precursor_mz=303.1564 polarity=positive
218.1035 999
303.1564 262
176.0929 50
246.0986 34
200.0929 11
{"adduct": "[M+H]+", "formula": "C14H18N6O2", "fragments": "246.0986 C11H12N5O2+, 218.1035 C10H12N5O+, 176.0929 C8H10N5+", "smiles": "c1cn2c(C)nnc2c(N2CCOC(C(=O)NC3CC3)C2)n1", "instrument": "Orbitrap ID-X", "collision_energy": "NCE 30%"}
